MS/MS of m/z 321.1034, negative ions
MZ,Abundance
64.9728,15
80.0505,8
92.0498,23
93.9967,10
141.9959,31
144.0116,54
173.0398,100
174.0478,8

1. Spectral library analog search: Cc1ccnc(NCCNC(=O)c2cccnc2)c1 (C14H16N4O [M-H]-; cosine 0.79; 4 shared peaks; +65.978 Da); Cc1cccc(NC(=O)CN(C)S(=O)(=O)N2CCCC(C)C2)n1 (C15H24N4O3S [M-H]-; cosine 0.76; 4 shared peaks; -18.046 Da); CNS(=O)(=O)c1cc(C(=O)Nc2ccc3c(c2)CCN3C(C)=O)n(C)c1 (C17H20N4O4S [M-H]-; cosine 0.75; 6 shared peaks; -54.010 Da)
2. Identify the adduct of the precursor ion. [M-H]-
3. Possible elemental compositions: C9H21F2N2O6P (+0.5 ppm), C14H16ClFN6 (-0.7 ppm), C14H18N4O3S (+2.2 ppm), C10H22F3N2O2PS (+4.7 ppm), C7H21ClFN6O3P (+6.7 ppm); 62 CHNOPSFCl formulas within 10 ppm
4. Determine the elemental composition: C14H18N4O3S
5. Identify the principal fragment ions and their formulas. 144.0116 C5H6NO2S-; 141.9959 C5H4NO2S-; 93.9967 CH4NO2S-; 92.0498 C6H6N-; 80.0505 C5H6N-
6. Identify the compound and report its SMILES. Cn1cc(S(=O)(=O)NC)cc1C(=O)NCCc1cccnc1
7. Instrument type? Bruker timsTOF Pro 2
8. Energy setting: 40 eV
9. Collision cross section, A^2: 180.4
